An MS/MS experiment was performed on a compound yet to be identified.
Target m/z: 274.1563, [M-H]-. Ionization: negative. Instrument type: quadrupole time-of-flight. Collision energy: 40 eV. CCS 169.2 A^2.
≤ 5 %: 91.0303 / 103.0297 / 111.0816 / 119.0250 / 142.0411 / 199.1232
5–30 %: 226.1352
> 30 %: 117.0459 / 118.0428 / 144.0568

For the [M-H]- case the neutral comes to 274.1563 + 1.0073 = 275.1636 Da.
Filtering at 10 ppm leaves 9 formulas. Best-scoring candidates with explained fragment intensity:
C15H21N3O2 +0.7 ppm, 98%
C12H22FN3O3 -3.4 ppm, 22%
C8H18FN9O +6.3 ppm, 19%
Going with C15H21N3O2 here - most fragments fit it, +0.7 ppm off, RDBE 7.
Fragment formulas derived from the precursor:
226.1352 C14H16N3-, loss of CH4O2
199.1232 C13H15N2-, loss of C2H5NO2
144.0568 C8H6N3-, loss of C7H14O2
118.0428 C6H4N3-, loss of C9H16O2
117.0459 C7H5N2-, loss of C8H15NO2
91.0303 C5H3N2-, loss of C10H17NO2
The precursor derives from 6-[(1-cyclohexyl-1,3-dihydroxypropan-2-yl)amino]pyridine-3-carbonitrile (C15H21N3O2), SMILES N#Cc1ccc(NC(CO)C(O)C2CCCCC2)nc1.
Remember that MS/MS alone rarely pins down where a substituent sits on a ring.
